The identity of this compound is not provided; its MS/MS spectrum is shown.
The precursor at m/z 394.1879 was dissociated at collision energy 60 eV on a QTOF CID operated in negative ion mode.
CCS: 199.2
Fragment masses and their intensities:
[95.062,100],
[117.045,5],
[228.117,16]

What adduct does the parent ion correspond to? [M+HCOO]-
Identify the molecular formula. C20H23N5O
functional_groups: amide, benzene ring, pyrazole
Please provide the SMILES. Cc1cc(C)n(Cc2cccc(C(=O)NC3CCc4[nH]ncc4C3)c2)n1
